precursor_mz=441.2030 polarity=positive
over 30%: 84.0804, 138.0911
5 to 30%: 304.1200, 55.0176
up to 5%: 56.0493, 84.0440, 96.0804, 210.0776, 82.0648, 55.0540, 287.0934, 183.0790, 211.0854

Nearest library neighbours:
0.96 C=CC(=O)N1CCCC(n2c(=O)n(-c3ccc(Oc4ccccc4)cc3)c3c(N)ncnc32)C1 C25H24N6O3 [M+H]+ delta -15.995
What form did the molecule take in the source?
[M+H]+
What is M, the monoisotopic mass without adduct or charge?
440.1961
Formula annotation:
C25H24N6O2
Which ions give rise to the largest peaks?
304.1200 C17H14N5O+; 138.0911 C8H12NO+; 84.0804 C5H10N+; 56.0493 C3H6N+; 55.0176 C3H3O+
Substructure-indicative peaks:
84.0804 = tetrahydropyridinium (piperidine type)
Class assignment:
Benzenoids > Benzene and substituted derivatives > Diphenylethers
What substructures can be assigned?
amide; benzene ring; piperidine; pyrazole; pyrimidine
Predicted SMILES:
C1CCN(C(=O)C=C)CC1n1nc(-c2ccc(Oc3ccccc3)cc2)c2c(N)ncnc21
Name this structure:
Ibrutinib
Which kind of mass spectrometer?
Orbitrap ID-X
Collision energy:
NCE 60
